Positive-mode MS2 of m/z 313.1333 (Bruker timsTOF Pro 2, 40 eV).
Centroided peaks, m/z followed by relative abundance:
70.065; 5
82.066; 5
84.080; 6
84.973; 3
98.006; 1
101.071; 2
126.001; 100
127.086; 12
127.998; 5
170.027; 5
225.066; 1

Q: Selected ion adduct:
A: [M+H]+
Q: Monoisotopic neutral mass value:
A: 312.1256
Q: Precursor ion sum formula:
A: C13H21N4O3S+
Q: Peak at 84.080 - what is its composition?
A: C5H10N+
Q: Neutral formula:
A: C13H20N4O3S
Q: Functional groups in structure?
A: amide, tertiary amine, morpholine
Q: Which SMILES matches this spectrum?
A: Cc1nscc1C(=O)N1CCOC(CN(C)CC(N)=O)C1
